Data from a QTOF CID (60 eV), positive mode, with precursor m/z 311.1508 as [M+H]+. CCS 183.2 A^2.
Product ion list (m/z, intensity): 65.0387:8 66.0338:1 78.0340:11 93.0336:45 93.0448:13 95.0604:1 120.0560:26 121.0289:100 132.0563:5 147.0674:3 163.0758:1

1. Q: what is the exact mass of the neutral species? 310.1430
2. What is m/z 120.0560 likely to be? C6H6N3+
3. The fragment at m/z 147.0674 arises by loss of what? C10H12O2
4. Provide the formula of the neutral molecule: C17H18N4O2
5. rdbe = 11
6. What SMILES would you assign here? CCCOc1ccc(C(=O)NCc2nnc3ccccn23)cc1
